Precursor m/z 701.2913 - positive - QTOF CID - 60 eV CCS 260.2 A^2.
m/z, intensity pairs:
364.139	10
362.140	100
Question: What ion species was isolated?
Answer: [2M+Na]+
Question: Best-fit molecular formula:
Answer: C17H25NO4S
Question: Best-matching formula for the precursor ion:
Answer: C34H50N2NaO8S2+
Question: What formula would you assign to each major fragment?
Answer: 362.140 C17H25NNaO4S+
